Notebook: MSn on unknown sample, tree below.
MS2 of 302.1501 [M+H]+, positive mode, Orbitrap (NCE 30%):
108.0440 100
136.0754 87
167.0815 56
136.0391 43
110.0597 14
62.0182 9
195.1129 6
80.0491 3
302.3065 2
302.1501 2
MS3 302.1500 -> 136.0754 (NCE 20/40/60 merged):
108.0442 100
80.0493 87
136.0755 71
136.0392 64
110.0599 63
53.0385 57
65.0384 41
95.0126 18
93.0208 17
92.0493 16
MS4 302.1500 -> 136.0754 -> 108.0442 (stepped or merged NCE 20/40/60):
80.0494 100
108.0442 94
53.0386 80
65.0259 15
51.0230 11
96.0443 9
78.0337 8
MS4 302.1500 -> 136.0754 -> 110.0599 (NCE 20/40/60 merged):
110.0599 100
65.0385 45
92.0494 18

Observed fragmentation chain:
C16H20N3O3+ -(C8H10N2O2)-> C8H10NO+ -(C2H4)-> C6H6NO+
C16H20N3O3+ -(C8H10N2O2)-> C8H10NO+ -(C2H2)-> C6H8NO+
1. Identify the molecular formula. C16H19N3O3
2. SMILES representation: CCOc1ncccc1CN(C)C(=O)c1ccc(OC)nc1
3. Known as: N-[(2-ETHOXYPYRIDIN-3-YL)METHYL]-6-METHOXY-N-METHYLPYRIDINE-3-CARBOXAMIDE
